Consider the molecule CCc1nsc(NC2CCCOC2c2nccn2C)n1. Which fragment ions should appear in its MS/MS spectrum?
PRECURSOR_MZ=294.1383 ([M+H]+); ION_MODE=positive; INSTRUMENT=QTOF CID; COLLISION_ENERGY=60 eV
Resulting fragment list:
big peaks (30-100%): m/z 83.0603	95.0605	96.0683	137.0714
mid-size peaks (5-30%): m/z 81.0447	107.0606	109.0398	109.0762	119.0607	120.0664	121.0735	122.0826	123.0554	133.0764	135.0913	165.1023
